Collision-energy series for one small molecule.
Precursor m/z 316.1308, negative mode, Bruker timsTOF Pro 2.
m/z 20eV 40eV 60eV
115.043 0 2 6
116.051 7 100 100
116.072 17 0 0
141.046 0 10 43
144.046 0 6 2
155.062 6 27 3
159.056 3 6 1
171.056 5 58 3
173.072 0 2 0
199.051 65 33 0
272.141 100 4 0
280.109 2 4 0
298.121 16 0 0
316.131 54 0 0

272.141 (C15H18N3O2-) dominates at low energy and 116.051 (C8H6N-) at high energy.
- Precursor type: [M-H]-
- Base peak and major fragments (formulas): 298.121 C16H16N3O3-; 272.141 C15H18N3O2-; 199.051 C11H7N2O2-; 171.056 C10H7N2O-; 155.062 C10H7N2-; 141.046 C9H5N2-; 116.072 C5H10NO2-; 116.051 C8H6N-
- Candidate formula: C16H19N3O4
- Structure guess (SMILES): CC(C)N(CC(=O)O)C(=O)CNC(=O)c1cc2ccccc2[nH]1
